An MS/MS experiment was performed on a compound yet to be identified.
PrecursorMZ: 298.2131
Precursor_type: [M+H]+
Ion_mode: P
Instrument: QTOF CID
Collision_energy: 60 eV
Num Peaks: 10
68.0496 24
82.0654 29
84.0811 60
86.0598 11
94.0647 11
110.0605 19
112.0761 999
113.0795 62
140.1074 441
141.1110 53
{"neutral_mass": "297.2052", "precursor_ion": "C15H28N3O3+", "fragments": "140.1074 C8H14NO+, 112.0761 C6H10NO+, 84.0811 C5H10N+", "formula": "C15H27N3O3", "rdbe": "4", "groups": "amide, tertiary amine, morpholine", "smiles": "CC(C)NC(=O)CCNC(=O)C1(N2CCOCC2)CCC1"}
